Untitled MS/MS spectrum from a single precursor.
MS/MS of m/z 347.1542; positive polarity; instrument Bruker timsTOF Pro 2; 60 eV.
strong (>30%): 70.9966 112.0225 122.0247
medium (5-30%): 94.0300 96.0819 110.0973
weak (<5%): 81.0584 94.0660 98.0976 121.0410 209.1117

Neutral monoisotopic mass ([M+H]+): 347.1542 - 1.0073 = 346.1469 Da
Of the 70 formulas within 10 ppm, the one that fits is C17H22N4O2S (+1.7 ppm, RDBE 9).
Candidate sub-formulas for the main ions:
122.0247 C6H4NO2+, loss of C11H19N3S
112.0225 C5H6NS+, loss of C12H17N3O2
110.0973 C7H12N+, loss of C10H11N3O2S
96.0819 C6H10N+, loss of C11H13N3O2S
94.0300 C5H4NO+, loss of C12H19N3OS
Fragment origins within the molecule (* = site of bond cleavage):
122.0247 *C(=O)c1cccnc1O
112.0225 *Cc1csc(C)n1
110.0973 *CC1CCN(C*)CC1
94.0300 *c1cccnc1O
It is 2-hydroxy-N-({1-[(2-methyl-1,3-thiazol-4-yl)methyl]piperidin-4-yl}methyl)pyridine-3-carboxamide, C17H22N4O2S; SMILES string C1CC(CNC(=O)c2cccnc2O)CCN1Cc1csc(C)n1.
